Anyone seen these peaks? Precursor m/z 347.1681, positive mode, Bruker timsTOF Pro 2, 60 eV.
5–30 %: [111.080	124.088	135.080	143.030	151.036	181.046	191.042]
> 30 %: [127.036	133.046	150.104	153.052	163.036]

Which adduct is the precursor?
[M+H]+
Molecular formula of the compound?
C18H20F2N4O
Structure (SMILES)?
n1c(CC)nc2n1CC(NC(=O)C1CC1c1ccc(F)c(F)c1)CC2
What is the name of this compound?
2-(3,4-difluorophenyl)-N-{2-ethyl-5H,6H,7H,8H-[1,2,4]triazolo[1,5-a]pyridin-6-yl}cyclopropane-1-carboxamide
